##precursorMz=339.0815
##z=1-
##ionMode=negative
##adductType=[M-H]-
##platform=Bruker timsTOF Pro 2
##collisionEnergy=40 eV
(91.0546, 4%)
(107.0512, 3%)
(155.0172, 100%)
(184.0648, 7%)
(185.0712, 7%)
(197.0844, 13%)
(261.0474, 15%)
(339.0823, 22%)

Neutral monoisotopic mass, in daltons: 340.0882. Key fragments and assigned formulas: 185.0712 C11H9N2O-, 184.0648 C11H8N2O-, 155.0172 C7H7O2S-, 91.0546 C7H7-. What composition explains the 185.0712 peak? C11H9N2O-. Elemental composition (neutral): C18H16N2O3S. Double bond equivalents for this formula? 12. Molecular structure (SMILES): Cc1cccc(S(=O)(=O)Nc2ccc(Oc3ccncc3)cc2)c1.
